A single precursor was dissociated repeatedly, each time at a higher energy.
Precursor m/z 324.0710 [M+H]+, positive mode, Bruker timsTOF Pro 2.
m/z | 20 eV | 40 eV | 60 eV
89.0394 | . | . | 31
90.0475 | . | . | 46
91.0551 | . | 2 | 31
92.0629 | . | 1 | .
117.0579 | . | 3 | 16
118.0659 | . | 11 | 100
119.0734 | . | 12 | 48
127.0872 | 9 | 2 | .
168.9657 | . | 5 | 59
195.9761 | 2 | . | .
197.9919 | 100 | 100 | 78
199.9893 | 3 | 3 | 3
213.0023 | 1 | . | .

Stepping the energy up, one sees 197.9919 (C8H9BrN+) lose its lead to 118.0659 (C8H8N+).
Q: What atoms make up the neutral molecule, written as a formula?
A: C14H18BrN3O
Q: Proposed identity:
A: 4-bromo-N-[(3-tert-butyl-1,2,4-oxadiazol-5-yl)methyl]-2-methylaniline
Q: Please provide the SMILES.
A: Cc1cc(Br)ccc1NCc1nc(C(C)(C)C)no1
